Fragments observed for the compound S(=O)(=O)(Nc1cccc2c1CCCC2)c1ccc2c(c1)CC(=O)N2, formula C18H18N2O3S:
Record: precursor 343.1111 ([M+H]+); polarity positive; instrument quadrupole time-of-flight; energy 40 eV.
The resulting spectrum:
104.049:16(C7H6N+) 119.073:34(C8H9N+) 131.074:12(C9H9N+) 132.044:17(C8H6NO+) 132.079:8(C9H10N+)
133.052:100(C8H7NO+) 146.097:36(C10H12N+) 147.104:82(C10H13N+)
Ion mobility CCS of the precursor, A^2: 188.6
